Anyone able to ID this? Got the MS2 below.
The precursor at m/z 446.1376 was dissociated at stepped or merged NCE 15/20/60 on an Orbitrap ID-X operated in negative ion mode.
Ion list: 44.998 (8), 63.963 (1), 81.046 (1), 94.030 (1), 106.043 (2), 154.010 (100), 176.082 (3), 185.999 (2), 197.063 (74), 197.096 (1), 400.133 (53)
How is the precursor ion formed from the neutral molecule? [M+HCOO]-
Composition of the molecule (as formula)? C20H23N3O4S
What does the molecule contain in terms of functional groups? amide, benzene ring, furan, pyrazole
Assigned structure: CC(C)S(=O)(=O)c1ccc(CC(=O)NCc2ccc(-c3ccnn3C)o2)cc1
